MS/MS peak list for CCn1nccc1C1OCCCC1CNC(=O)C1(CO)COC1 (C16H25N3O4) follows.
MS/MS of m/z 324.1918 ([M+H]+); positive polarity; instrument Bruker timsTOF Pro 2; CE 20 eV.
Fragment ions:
97.0652 5 C6H9O+
144.0661 3 C6H10NO3+
181.1343 66 C10H17N2O+
193.1343 69 C11H17N2O+
324.1923 100 C16H26N3O4+
